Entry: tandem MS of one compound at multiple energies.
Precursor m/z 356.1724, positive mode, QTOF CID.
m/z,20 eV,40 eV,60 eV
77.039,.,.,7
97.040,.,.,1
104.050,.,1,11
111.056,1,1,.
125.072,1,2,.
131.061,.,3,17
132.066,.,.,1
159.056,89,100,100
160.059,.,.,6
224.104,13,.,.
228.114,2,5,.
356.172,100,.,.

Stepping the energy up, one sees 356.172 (C18H22N5O3+) lose its lead to 159.056 (C9H7N2O+).
adduct	[M+H]+
fragments	224.104 C10H14N3O3+, 159.056 C9H7N2O+, 131.061 C8H7N2+
formula	C18H21N5O3
smiles	O(c1cnn(CC)c1)C1CN(C(=O)c2cnn3ccc(C)cc23)CC1O
